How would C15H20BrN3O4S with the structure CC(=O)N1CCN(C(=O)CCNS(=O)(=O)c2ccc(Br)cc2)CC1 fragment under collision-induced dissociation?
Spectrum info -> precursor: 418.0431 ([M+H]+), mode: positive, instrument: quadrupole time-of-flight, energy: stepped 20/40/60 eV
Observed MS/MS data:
strong (>30%): 418.041 376.033 218.912 154.949 129.103 87.092
